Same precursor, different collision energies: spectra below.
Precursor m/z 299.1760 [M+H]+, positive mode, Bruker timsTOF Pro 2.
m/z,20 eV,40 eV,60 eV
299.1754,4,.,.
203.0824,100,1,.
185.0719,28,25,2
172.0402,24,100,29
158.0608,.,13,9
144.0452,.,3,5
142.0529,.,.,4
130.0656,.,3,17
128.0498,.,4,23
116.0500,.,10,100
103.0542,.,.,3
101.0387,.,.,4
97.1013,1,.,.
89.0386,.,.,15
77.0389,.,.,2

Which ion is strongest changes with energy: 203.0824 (C11H11N2O2+) at the low end, 116.0500 (C8H6N+) at the high end.
FRAGMENTS	203.0824 C11H11N2O2+; 185.0719 C11H9N2O+; 172.0402 C10H6NO2+; 130.0656 C9H8N+; 128.0498 C9H6N+; 116.0500 C8H6N+
FORMULA	C18H22N2O2
SMILES	CN(C(=O)c1cc2ccccc2[nH]c1=O)C1CCCCCC1
